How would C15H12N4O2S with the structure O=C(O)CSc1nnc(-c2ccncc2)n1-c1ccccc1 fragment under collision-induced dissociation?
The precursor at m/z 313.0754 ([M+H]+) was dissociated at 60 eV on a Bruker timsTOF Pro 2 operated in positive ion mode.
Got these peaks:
     Mass abundance Annotation
  105.045       100
  225.048        27
  196.088        25
  194.074        22
   79.042        18    C5H5N+
  224.040        16
  169.076         9
  135.014         9
  253.055         8 C13H9N4S+
  193.075         8
  120.056         7
   78.034         7    C5H4N+
CCS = 174.6
